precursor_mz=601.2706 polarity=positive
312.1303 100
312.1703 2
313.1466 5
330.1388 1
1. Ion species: [2M+Na]+
2. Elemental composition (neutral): C13H18F3N3O
3. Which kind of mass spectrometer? Bruker timsTOF Pro 2
4. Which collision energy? 20 eV
5. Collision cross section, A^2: 224.8
